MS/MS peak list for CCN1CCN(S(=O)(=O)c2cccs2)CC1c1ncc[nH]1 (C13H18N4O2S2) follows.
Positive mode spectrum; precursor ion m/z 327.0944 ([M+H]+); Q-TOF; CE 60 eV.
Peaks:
# over 30%
83.060 96.069 111.092
# 5 to 30%
69.045 82.053 95.061 97.076
